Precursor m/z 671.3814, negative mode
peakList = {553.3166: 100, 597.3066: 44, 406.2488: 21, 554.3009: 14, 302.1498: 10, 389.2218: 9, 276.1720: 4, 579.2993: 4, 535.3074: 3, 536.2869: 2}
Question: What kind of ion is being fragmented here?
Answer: [M-H]-
Question: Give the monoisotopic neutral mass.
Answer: 672.3887
Question: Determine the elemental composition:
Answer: C39H52N4O6
Question: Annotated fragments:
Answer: 597.3066 C35H41N4O5-; 554.3009 C34H40N3O4-; 553.3166 C34H41N4O3-; 406.2488 C25H32N3O2-; 302.1498 C16H20N3O3-
Question: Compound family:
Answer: Organic acids and derivatives > Peptidomimetics > Hybrid peptides
Question: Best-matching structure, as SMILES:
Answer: CC(C)CC(NC(=O)C(Cc1ccccc1)CC(O)C(Cc1ccccc1)NC(=O)OC(C)(C)C)C(=O)NC(Cc1ccccc1)C(N)=O
Question: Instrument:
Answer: Orbitrap ID-X
Question: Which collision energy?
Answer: NCE 20%
